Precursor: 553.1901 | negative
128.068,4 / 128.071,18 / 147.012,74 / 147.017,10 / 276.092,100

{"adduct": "[2M-H]-", "formula": "C11H19NO5S", "smiles": "CC(C)S(=O)(=O)CC(=O)N1CCCC(C(=O)O)C1", "instrument": "Bruker timsTOF Pro 2", "collision_energy": "20/40/60 eV combined", "ccs": "221.8"}
